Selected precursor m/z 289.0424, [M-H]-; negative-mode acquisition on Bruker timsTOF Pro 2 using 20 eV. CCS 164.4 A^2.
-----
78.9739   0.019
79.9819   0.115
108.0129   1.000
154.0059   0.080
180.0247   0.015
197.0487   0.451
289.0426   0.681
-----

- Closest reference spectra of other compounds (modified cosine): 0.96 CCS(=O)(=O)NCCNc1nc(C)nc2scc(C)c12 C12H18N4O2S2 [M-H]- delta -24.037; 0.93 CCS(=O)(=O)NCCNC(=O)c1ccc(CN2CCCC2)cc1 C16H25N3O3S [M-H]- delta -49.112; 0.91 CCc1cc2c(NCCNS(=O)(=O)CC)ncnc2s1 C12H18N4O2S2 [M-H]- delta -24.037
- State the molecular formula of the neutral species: C11H15ClN2O3S
- Key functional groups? amide; sulfonamide; benzene ring; aryl chloride
- Output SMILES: CCS(=O)(=O)NCCNC(=O)c1ccc(Cl)cc1
